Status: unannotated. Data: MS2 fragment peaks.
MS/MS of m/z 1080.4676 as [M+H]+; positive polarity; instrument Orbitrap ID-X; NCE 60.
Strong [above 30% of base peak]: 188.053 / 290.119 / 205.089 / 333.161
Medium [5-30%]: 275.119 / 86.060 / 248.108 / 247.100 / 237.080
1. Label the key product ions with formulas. 188.053 C11H10NS+, 86.060 C4H8NO+
2. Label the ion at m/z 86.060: C4H8NO+
3. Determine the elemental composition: C57H70ClN7O10S
4. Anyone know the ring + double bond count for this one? 26
5. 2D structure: CC(=O)N1c2ccc(-c3ccc(C(=O)NCCOCCOCCOCCOCC(=O)NC(C(=O)N4CC(O)CC4C(=O)NCc4ccc(-c5scnc5C)cc4)C(C)(C)C)cc3)cc2C(Nc2ccc(Cl)cc2)CC1C
6. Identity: MZP-55
